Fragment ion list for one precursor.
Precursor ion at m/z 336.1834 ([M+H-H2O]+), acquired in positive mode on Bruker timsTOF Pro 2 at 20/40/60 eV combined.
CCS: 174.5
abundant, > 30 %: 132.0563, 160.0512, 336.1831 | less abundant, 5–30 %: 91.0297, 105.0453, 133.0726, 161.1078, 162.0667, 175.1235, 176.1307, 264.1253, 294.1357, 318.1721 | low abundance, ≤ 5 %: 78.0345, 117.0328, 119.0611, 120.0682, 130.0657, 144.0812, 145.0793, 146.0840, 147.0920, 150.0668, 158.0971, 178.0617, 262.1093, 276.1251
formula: C19H23N5O2
smiles: COc1ccccc1N1CCN(C(=O)Nc2cnc(C3CC3)nc2)CC1
